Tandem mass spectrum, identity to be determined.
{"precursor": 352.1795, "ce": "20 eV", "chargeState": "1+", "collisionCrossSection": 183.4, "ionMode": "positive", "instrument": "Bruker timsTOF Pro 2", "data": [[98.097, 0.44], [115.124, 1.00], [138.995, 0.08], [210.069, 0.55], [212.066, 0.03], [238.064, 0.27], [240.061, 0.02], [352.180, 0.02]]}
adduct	[M+H]+
neutral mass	351.1714
fragments	238.064 C12H13ClNO2+; 210.069 C11H13ClNO+; 138.995 C7H4ClO+; 115.124 C6H15N2+; 98.097 C6H12N+
formula	C18H26ClN3O2
rdbe	7
groups	amide, primary amine, benzene ring, piperidine, aryl chloride
smiles	CC(C)C(NC(=O)c1ccccc1Cl)C(=O)N1CCC(CN)CC1
